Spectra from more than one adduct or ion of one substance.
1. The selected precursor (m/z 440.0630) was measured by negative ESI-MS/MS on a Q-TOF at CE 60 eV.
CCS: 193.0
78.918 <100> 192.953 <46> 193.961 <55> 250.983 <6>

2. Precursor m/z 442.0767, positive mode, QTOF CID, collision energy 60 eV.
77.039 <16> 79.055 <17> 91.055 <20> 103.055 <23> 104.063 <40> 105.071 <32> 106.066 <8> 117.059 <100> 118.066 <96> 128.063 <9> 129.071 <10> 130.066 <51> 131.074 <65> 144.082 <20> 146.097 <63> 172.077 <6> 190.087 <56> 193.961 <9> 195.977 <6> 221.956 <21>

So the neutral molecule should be 441.0703 from 440.0630 as [M-H]-, 441.0694 from 442.0767 as [M+H]+.
Q: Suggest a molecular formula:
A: C21H20BrN3O3
Q: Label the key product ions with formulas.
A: from the [M-H]- precursor, 250.983 C10H8BrN2O-, 193.961 C8H5BrN-, 78.918 Br-
Q: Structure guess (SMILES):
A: CC(c1cccc(N2CCOC2=O)c1)N(C)C(=O)c1cc2cc(Br)ccc2[nH]1
